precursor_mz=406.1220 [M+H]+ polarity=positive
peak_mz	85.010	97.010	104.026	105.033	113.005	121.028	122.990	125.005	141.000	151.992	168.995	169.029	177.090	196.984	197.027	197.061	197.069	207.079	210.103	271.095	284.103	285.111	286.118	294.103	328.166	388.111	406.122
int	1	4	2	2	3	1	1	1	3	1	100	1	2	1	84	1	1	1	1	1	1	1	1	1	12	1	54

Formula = C22H19N3O3S
Precursor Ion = C22H20N3O3S+
Fragments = 197.027 C9H9O3S+; 168.995 C7H5O3S+; 97.010 C5H5S+
Diagnostic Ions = 105.033 = benzoyl
Smiles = CCS(=O)(=O)c1ccccc1C(=O)Nc1ccccc1-c1nc2ccccc2[nH]1
Instrument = Orbitrap ID-X
Collision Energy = merged NCE 20/30/60
